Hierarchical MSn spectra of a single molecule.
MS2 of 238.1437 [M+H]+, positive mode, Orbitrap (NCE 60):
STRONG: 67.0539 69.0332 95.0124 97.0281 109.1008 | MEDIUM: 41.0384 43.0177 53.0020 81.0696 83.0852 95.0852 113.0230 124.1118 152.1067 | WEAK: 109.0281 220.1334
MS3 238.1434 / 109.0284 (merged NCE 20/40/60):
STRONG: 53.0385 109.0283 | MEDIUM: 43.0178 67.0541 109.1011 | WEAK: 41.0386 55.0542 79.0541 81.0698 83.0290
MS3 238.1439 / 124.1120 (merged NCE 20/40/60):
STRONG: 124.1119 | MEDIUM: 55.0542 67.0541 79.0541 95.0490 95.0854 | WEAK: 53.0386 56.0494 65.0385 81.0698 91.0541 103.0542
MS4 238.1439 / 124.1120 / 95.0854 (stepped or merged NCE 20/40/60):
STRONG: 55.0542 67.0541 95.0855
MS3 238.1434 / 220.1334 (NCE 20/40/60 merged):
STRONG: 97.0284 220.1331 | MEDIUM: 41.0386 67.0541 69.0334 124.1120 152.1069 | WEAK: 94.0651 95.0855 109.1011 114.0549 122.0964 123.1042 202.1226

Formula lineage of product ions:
C13H20NO3+, minus C7H15NO gives C6H5O2+
C13H20NO3+, minus C5H6O3 gives C8H14N+, minus CH3N gives C7H11+
C13H20NO3+, minus H2O gives C13H18NO2+
Candidate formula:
C13H19NO3
Propose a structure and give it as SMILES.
O=C(O)C1(C(=O)N2CC3CCCCC3C2)CC1
